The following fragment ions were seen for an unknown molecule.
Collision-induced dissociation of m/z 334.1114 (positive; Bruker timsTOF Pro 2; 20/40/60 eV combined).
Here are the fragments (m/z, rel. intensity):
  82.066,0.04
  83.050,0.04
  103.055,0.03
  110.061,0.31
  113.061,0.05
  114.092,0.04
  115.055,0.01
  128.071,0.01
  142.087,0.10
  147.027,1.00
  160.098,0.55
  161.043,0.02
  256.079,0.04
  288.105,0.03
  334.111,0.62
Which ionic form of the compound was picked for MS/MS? [M+H]+
Formula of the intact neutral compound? C17H19NO4S
Title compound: 1-[2-(1-benzothiophen-3-yl)acetyl]-3-(methoxymethyl)pyrrolidine-3-carboxylic acid
What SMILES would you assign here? C(C(=O)N1CCC(COC)(C(=O)O)C1)c1csc2ccccc12
